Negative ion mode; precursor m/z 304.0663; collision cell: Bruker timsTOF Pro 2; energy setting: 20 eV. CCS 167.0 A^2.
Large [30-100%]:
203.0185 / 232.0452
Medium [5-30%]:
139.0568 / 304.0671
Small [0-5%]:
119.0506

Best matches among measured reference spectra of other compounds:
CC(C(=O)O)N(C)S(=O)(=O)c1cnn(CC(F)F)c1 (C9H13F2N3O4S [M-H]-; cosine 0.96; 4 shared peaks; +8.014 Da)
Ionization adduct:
[M-H]-
Formula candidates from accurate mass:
C12H16FNO5S (+0.8 ppm), C15H16ClN3S (-5.8 ppm), C9H16N5O3PS (+8.0 ppm); 52 CHNOPSFCl formulas within 10 ppm
Candidate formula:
C12H16FNO5S
RDBE:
5
Assigned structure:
COc1ccc(S(=O)(=O)N(C)C(C)C(=O)O)c(C)c1F
Known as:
2-(N-methyl-3-fluoro-4-methoxy-2-methylbenzenesulfonamido)propanoic acid
